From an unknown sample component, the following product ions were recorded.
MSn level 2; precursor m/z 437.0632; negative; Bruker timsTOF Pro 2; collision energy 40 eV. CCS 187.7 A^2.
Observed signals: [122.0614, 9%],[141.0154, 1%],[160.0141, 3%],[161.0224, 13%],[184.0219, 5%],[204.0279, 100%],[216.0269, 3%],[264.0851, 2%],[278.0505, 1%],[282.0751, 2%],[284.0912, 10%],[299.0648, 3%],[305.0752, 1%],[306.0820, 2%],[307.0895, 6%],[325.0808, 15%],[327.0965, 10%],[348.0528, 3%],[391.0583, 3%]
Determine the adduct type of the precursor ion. [M+HCOO]-
Neutral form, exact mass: 392.0654
Assign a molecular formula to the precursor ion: C16H16F3N2O7S-
Major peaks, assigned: 327.0965 C15H14F3N2O3-; 325.0808 C15H12F3N2O3-; 284.0912 C14H13F3NO2-; 204.0279 C8H5F3NO2-; 161.0224 C7H4F3O-
Give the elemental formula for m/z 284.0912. C14H13F3NO2-
What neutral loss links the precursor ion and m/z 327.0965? CH2O4S
Neutral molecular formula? C15H15F3N2O5S
Compute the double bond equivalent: 8
Substructures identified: amide; phenol; benzene ring; trifluoromethyl
Propose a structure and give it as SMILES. c1cc(C(F)(F)F)c(O)cc1C(=O)N1CC2(C1)C(C(N)=O)CCS2(=O)=O
